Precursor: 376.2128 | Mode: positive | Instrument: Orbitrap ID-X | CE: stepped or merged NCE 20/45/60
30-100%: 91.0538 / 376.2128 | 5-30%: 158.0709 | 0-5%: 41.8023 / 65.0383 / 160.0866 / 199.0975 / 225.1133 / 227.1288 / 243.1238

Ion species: [M+H]+. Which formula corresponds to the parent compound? C22H25N5O. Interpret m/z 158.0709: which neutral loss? C13H18N2O. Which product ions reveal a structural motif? 91.0538 = benzyl/tropylium. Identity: N-BENZYL-N,5,7-TRIMETHYL-4-(PYRROLIDIN-1-YL)PYRIDO[2,3-D]PYRIMIDINE-2-CARBOXAMIDE. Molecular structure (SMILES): N(C)(Cc1ccccc1)C(=O)c1nc(N2CCCC2)c2c(C)cc(C)nc2n1.
